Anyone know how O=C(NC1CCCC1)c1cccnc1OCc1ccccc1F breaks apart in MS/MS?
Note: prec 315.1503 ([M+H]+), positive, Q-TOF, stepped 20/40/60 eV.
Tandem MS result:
strong (>30%): 109.0456 [C7H6F+] 230.0616 [C13H9FNO2+]
medium (5-30%): 83.0294 229.0778 [C13H10FN2O+] 315.1509 [C18H20FN2O2+]
weak (<5%): 247.0878 [C13H12FN2O2+]
Collision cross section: 175.5
